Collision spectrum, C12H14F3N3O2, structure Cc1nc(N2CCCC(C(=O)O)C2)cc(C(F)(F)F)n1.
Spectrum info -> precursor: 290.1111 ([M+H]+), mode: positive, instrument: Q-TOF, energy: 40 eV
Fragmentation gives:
84.0805;29  112.0760;6  138.0166;34  143.0420;5  163.0479;5  190.0592;10  225.1074;9  290.1117;100
Collision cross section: 159.1
